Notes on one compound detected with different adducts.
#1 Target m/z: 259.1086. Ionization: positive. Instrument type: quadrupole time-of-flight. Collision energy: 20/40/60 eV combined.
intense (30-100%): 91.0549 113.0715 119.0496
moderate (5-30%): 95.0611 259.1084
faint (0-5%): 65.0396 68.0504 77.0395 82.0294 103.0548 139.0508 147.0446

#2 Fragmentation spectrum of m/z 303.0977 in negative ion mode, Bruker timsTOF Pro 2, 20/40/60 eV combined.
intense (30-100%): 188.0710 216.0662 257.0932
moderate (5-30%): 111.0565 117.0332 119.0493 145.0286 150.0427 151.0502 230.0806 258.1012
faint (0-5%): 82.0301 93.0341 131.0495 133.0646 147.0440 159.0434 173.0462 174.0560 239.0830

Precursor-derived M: 258.1013 from 259.1086 as [M+H]+; 258.0995 from 303.0977 as [M+HCOO]-.
1. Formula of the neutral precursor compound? C14H14N2O3
2. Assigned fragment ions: from the [M+HCOO]- precursor, 257.0932 C14H13N2O3-; 230.0806 C13H12NO3-; 216.0662 C12H10NO3-; 188.0710 C11H10NO2-; 111.0565 C5H7N2O-
3. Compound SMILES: N#CCC1(O)CN(C(=O)C2Cc3ccccc3O2)C1
